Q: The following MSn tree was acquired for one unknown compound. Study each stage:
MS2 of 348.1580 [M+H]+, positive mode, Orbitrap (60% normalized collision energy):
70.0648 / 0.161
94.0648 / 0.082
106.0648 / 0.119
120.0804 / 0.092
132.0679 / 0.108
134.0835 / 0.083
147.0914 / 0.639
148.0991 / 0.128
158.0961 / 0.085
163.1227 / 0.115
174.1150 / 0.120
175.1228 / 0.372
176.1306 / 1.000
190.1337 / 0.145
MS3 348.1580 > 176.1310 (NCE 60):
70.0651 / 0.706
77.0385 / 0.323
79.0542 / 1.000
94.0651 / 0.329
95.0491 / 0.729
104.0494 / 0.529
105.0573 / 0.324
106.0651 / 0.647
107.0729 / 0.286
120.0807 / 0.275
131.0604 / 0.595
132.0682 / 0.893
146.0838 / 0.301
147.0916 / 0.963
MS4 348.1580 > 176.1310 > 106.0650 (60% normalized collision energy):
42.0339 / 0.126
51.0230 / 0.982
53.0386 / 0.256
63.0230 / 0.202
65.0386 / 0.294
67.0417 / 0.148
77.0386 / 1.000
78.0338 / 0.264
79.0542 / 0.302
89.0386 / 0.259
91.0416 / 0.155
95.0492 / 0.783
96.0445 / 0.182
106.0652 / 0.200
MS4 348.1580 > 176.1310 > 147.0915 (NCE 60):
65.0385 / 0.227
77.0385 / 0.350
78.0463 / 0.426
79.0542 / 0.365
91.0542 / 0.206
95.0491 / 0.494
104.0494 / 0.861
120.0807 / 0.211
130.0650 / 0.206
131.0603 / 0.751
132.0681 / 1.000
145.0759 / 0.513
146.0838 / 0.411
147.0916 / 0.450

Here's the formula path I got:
C17H23ClN5O+ -(C6H7ClN3O)-> C11H16N2+ -(C4H8N)-> C7H8N+
C17H23ClN5O+ -(C6H7ClN3O)-> C11H16N2+ -(C2H5)-> C9H11N2+
Candidate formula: C17H22ClN5O. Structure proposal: C(C)Oc1nc(NCc2cc(C)nc(N3CCCC3)c2)ncc1Cl.
